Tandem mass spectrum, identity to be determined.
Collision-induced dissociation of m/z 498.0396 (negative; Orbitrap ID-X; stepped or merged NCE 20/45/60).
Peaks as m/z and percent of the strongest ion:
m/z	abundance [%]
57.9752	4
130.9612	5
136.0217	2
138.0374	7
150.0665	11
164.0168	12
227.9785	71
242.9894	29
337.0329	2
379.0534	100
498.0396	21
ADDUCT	[M-H]-
FORMULA	C18H21N5O4S4
SMILES	CCSc1nnc(NC(=O)C2CCN(S(=O)(=O)c3ccc4c(c3)sc(=O)n4C)CC2)s1
